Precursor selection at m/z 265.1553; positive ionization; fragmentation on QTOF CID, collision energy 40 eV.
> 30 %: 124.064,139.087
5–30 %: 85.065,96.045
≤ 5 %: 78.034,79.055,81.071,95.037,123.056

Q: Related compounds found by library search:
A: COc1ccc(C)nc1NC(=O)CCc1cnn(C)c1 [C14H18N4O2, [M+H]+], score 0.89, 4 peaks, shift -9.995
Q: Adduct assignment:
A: [M+H]+
Q: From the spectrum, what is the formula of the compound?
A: C14H20N2O3
Q: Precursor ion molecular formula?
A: C14H21N2O3+
Q: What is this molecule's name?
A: N-(3-methoxypyridin-2-yl)-N-methyl-2-(oxan-2-yl)acetamide
Q: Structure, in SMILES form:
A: COc1cccnc1N(C)C(=O)CC1CCCCO1
